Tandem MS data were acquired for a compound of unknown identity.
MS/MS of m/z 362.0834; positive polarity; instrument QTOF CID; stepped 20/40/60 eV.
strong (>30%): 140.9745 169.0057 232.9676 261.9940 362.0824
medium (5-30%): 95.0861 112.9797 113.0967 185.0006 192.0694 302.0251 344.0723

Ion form [M+H]+; neutral M computed as 362.0834 - 1.0073 = 361.0761.
Taking C15H20ClNO5S from the 114 candidates at 10 ppm (+2.9 ppm error, RDBE 6).
With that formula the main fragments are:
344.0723 C15H19ClNO4S+, loss of water (H2O)
302.0251 C12H13ClNO4S+, loss of C3H8O
261.9940 C9H9ClNO4S+, loss of C6H12O
232.9676 C8H6ClO4S+, loss of C7H15NO
169.0057 C8H6ClO2+, loss of C7H15NO3S
140.9745 C6H2ClO2+, loss of C9H19NO3S
113.0967 C7H13O+, loss of C8H8ClNO4S
112.9797 C5H2ClO+, loss of C10H19NO4S
95.0861 C7H11+, loss of C8H10ClNO5S
Fragment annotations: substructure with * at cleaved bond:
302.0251 *CC(*)CCNS(=O)(=O)c1cc2c(cc1Cl)OCCO2
261.9940 *CNS(=O)(=O)c1cc2c(cc1Cl)OCCO2
232.9676 *S(=O)(=O)c1cc2c(cc1Cl)OCCO2
169.0057 *c1cc2c(cc1Cl)OCCO2
Structure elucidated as O=S(=O)(NCCC1CCCCO1)c1cc2c(cc1Cl)OCCO2; its formula is C15H20ClNO5S.
Stereochemistry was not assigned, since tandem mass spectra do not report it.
